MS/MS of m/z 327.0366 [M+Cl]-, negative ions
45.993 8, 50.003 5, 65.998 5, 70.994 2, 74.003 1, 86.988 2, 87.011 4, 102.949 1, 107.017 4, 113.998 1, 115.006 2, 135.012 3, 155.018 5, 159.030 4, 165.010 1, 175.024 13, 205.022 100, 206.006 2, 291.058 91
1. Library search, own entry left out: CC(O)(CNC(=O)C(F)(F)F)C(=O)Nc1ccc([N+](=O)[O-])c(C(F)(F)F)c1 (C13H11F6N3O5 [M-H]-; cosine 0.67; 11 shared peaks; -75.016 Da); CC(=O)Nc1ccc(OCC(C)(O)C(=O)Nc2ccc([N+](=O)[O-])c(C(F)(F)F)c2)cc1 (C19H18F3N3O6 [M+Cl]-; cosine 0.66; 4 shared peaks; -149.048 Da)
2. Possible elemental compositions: C11H11F3N2O4 (+0.4 ppm), C8H16Cl2F2N4O (+0.9 ppm), C6H12ClF3N6O2 (+3.3 ppm), C12H7F3N6 (-4.2 ppm), C7H18FN2O5PS (+4.8 ppm); 24 CHNOPSFCl formulas within 5 ppm
3. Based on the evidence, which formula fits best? C11H11F3N2O4
4. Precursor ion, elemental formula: C11H11ClF3N2O4-
5. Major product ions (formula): 291.058 C11H10F3N2O4-; 65.998 C3NO-; 45.993 NO2-
6. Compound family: Benzenoids > Benzene and substituted derivatives > Trifluoromethylbenzenes
7. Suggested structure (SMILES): CC(C)(O)C(=O)Nc1ccc([N+](=O)[O-])c(C(F)(F)F)c1
8. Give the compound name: Hydroxyflutamide
9. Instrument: Orbitrap ID-X, MSn scans merged into one pseudo-MS2
10. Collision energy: NCE 15/20/40/60 merged
